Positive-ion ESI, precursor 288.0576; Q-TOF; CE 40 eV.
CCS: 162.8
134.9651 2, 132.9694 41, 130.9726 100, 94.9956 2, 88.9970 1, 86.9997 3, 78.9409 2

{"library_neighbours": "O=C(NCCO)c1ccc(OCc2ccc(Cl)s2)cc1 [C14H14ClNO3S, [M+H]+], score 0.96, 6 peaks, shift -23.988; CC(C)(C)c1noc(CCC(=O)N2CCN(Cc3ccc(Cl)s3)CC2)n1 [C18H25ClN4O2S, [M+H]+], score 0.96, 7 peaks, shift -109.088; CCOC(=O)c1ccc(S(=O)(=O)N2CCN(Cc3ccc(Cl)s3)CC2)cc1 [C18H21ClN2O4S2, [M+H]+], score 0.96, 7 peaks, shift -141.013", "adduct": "[M+H]+", "neutral_mass": "287.0495", "formula": "C11H14ClN3O2S", "groups": "amide; tertiary amine; pyrrolidine; thiophene; aryl chloride", "smiles": "NC(=O)C1CN(Cc2ccc(Cl)s2)CC1C(N)=O"}
